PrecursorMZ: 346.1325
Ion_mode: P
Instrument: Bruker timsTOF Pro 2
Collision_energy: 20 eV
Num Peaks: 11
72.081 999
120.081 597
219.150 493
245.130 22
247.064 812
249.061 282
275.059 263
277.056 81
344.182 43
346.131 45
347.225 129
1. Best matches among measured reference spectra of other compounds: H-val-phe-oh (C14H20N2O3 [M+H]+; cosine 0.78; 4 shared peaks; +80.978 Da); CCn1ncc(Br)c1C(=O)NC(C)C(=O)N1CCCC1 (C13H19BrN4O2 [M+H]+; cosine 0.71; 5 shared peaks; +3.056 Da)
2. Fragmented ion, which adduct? [M+H]+
3. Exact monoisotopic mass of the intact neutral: 345.1244
4. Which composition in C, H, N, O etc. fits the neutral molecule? C18H20ClN3O2
5. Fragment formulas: 275.059 C14H12ClN2O2+, 247.064 C13H12ClN2O+, 219.150 C13H19N2O+, 120.081 C8H10N+, 72.081 C4H10N+
6. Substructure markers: 120.081 = phenylalanine immonium
7. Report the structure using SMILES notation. O=C(NC(Cc1ccccc1)C(=O)N1CCCC1)c1cc(Cl)c[nH]1
